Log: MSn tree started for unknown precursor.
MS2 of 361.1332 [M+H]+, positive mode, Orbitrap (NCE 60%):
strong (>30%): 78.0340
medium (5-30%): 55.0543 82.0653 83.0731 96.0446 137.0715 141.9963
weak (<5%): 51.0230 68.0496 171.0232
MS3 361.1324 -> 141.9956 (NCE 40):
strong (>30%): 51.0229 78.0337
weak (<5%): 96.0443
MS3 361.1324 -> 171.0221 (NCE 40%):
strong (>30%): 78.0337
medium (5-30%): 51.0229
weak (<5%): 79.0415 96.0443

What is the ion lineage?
C17H21N4O3S+ -(C12H17N3O)-> C5H4NO2S+
C17H21N4O3S+ -(C11H14N2O)-> C6H7N2O2S+
Q: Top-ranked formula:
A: C17H20N4O3S
Q: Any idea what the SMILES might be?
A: O=S(=O)(c1cccnc1)N1CCC(COc2ccc(C3CC3)nn2)C1
